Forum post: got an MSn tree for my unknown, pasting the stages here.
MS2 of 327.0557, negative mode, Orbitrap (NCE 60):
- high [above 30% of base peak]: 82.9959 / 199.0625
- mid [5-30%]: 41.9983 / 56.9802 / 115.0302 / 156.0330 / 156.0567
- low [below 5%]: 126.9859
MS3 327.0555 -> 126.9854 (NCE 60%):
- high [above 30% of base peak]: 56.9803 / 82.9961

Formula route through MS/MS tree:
C15H11N4O3S- -(C10H8N4O)-> C5H3O2S-
1. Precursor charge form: [M-H]-
2. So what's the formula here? C15H12N4O3S
3. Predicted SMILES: Cc1nc(-c2cccc(NC(=O)c3ccc(C(=O)O)s3)c2)n[nH]1
4. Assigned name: 5-{[3-(5-methyl-1H-1,2,4-triazol-3-yl)phenyl]carbamoyl}thiophene-2-carboxylic acid
